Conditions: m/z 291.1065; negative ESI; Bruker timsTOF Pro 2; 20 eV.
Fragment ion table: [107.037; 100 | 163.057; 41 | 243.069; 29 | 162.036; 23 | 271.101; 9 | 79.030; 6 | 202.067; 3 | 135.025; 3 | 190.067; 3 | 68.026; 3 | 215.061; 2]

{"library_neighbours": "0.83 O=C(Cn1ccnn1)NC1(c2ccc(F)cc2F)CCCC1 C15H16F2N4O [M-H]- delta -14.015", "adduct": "[M-H]-", "formula": "C14H14F2N4O", "fragments": "271.101 C14H12FN4O-, 243.069 C12H8FN4O-, 202.067 C12H9FNO-, 162.036 C9H5FNO-, 107.037 C4H3N4-", "rdbe": "9", "smiles": "O=C(Cn1ccnn1)NC1(c2ccc(F)cc2F)CCC1", "name": "N-[1-(2,4-difluorophenyl)cyclobutyl]-2-(1H-1,2,3-triazol-1-yl)acetamide"}
